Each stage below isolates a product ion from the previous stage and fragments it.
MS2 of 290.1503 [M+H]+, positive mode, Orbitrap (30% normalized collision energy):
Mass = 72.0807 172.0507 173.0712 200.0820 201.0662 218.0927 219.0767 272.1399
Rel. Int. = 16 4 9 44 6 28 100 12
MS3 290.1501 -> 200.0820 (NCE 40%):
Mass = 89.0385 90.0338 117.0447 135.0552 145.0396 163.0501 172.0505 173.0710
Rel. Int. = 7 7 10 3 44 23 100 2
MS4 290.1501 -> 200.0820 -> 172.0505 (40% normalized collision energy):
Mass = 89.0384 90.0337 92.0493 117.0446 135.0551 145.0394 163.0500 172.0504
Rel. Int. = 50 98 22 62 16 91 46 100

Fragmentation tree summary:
C15H20N3O3+ -(C4H10O2)-> C11H10N3O+ -(C2H4)-> C9H6N3O+
Question: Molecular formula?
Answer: C15H19N3O3
Question: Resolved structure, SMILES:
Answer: CCn1nc(C(=O)NC(C)(C)CO)c(=O)c2ccccc21
